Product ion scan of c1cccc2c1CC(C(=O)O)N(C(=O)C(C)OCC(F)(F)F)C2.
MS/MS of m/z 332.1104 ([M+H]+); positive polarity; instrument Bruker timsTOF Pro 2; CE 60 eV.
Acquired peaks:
* {77.039, 3} C6H5+
* {83.011, 21} C2H2F3+
* {91.055, 3} C7H7+
* {103.055, 6} C8H7+
* {105.071, 17}
* {115.055, 18} C9H7+
* {117.058, 23}
* {127.037, 24} C4H6F3O+
* {130.066, 100}
* {132.081, 66}
Ion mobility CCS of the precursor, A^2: 166.6
